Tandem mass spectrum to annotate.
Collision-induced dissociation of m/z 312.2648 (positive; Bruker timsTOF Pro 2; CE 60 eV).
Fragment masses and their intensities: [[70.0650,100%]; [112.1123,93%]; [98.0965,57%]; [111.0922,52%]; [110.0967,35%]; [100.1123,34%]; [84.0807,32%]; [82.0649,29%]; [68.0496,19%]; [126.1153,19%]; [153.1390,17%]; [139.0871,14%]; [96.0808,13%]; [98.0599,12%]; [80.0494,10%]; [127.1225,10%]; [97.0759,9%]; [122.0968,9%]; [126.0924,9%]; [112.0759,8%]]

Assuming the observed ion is [M+H]+, M is 312.2648 - 1.0073 = 311.2575 Da.
10 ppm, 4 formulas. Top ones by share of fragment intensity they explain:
C17H33N3O2 +0.8 ppm, 100%
C10H30FN9O +5.7 ppm, 6%
C15H32F3N3 +8.6 ppm, 6%
C13H29N9 +9.4 ppm, 96%
No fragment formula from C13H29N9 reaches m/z 126.0924, yet C17H33N3O2 explains it as C7H12NO+.
Selected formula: C17H33N3O2 (error +0.8 ppm, RDBE 3).
Given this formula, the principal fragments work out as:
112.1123 C7H14N+, loss of C10H20N2O2
111.0922 C6H11N2+, loss of C11H23NO2
110.0967 C7H12N+, loss of C10H22N2O2
100.1123 C6H14N+, loss of C11H20N2O2
98.0965 C6H12N+, loss of C11H22N2O2
84.0807 C5H10N+, loss of C12H24N2O2; tetrahydropyridinium (piperidine type)
82.0649 C5H8N+, loss of C12H26N2O2
70.0650 C4H8N+, loss of C13H26N2O2
68.0496 C4H6N+, loss of C13H28N2O2
Assign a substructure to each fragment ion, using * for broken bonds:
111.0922 *CN1CCCN(*)CC1
100.1123 *CCCN(*)C(C)C
98.0965 *CCCN(*)C(C)C
84.0807 *CCN(*)C(C)C
Hence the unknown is CC(C)N1CCCC(N2CCCN(CC(C)(C)O)CC2)C1=O, corresponding to C17H33N3O2.
